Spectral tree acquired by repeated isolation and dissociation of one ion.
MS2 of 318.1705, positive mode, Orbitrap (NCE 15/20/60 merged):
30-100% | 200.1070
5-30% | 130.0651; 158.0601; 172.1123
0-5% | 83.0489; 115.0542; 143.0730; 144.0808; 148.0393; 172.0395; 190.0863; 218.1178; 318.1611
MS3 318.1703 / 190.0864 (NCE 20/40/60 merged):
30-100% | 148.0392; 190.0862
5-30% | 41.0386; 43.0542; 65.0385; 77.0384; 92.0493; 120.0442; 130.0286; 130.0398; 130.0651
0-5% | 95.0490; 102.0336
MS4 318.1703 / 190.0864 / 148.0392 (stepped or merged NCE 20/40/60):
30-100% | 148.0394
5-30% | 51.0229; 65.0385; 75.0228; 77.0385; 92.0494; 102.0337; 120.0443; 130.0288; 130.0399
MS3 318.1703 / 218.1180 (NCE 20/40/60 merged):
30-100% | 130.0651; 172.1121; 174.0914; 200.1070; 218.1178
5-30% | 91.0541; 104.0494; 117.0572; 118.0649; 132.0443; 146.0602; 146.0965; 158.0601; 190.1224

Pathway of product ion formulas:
C18H24NO4+, minus C7H12O2 gives C11H12NO2+, minus C3H6 gives C8H6NO2+
C18H24NO4+, minus C5H8O2 gives C13H16NO2+
Adduct: [M+H]+
Formula: C18H23NO4
Smiles: O=C1N(CCC)c2ccccc2C1(O)C1COC(C)(C)CC1=O
